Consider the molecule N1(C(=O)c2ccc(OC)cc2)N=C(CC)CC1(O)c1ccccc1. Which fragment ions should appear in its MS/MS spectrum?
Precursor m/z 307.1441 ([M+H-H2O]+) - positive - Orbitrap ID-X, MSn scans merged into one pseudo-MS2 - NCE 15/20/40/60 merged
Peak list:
LARGE, >30%: m/z 77.0385 92.0256 135.0439
MEDIUM, 5-30%: m/z 51.0229 63.0228 64.0307 95.0490 105.0446 125.0595
SMALL, <5%: m/z 53.0386 54.0464 79.0541 107.0491 135.0914
